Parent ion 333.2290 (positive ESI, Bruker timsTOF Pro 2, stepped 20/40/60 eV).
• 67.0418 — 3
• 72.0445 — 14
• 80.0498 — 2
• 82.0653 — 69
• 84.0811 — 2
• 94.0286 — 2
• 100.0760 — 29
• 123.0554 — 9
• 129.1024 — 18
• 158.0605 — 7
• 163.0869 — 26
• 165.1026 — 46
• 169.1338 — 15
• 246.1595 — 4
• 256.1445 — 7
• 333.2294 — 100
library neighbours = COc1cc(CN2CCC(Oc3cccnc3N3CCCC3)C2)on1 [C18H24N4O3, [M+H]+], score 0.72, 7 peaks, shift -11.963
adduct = [M+H]+
neutral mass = 332.2212
formula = C18H28N4O2
precursor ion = C18H29N4O2+
fragments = 169.1338 C9H17N2O+; 165.1026 C9H13N2O+; 163.0869 C9H11N2O+; 129.1024 C6H13N2O+; 123.0554 C6H7N2O+; 100.0760 C5H10NO+; 82.0653 C5H8N+; 72.0445 C3H6NO+
groups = amide, tertiary amine, pyridine, pyrrolidine
smiles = CN(C)C(=O)CCN1CCC(Oc2cccnc2N2CCCC2)C1
